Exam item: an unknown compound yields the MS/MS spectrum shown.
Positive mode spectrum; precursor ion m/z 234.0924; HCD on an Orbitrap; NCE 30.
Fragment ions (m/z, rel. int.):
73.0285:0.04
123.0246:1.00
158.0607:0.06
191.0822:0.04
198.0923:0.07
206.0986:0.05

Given [M+H-H2O]+, one obtains M = 234.0924 + 17.0033 = 251.0957 Da.
At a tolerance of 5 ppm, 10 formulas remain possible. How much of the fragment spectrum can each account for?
C13H14FNO3 -0.3 ppm, 97%
C8H15ClFN5O +3.1 ppm, 90%
C7H15FN5O2P +3.8 ppm, 90%
C16H13NO2 +4.2 ppm, 11%
C10H15F2NO4 -4.9 ppm, 18%
The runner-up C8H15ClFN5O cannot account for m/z 206.0986, which C13H14FNO3 explains as C12H13FNO+.
We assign C13H14FNO3, which fits the MS/MS peaks best (-0.3 ppm; RDBE = 7).
Breaking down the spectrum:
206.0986 C12H13FNO+, loss of carbon monoxide (CO)
198.0923 C10H13FNO2+, loss of C3
123.0246 C7H4FO+, loss of C6H9NO
73.0285 C3H5O2+, loss of C10H8FN
The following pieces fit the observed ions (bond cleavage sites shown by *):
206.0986 *C1CCCN(C(=O)c2ccc(F)cc2)C1
123.0246 *C(=O)c1ccc(F)cc1
It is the C13H14FNO3 compound drawn as O=C(O)C1CCCN(C(=O)c2ccc(F)cc2)C1.
Alternative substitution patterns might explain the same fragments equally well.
